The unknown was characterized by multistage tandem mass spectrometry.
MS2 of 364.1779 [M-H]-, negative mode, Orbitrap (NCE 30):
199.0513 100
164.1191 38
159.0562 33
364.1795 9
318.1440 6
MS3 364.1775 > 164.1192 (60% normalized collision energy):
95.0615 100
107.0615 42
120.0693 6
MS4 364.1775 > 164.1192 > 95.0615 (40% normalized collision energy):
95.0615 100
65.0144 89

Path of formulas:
C20H22N5O2- -(C11H8N2O2)-> C9H14N3- -(C4H7N)-> C5H7N2-
formula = C20H23N5O2
smiles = Cc1cc(C2CCCN(C(=O)Cn3cc(C(N)=O)c4ccccc43)C2)n[nH]1
